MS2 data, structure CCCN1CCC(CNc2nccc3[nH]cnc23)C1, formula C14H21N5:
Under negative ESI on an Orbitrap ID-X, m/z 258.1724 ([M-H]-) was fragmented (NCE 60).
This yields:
M/Z = 131.036; 132.044; 133.051; 145.051
norm. int. = 28; 100; 18; 14
label = C6H3N4-; C6H4N4-; C6H5N4-; C7H5N4-
